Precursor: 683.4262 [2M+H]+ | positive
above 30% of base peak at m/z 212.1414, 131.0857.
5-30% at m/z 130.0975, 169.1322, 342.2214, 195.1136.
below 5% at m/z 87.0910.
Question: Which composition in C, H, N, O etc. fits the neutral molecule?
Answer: C20H27N3O2
Question: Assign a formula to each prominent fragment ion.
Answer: 212.1414 C10H18N3O2+; 131.0857 C10H11+; 130.0975 C5H12N3O+
Question: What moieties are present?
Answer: amide; urea; benzene ring; piperazine
Question: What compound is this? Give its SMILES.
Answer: CC1Cc2ccccc2C1NC(=O)N1CCN(C(=O)C2CCC2)CC1
Question: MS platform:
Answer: Bruker timsTOF Pro 2
Question: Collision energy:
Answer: 40 eV
Question: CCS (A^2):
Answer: 267.9
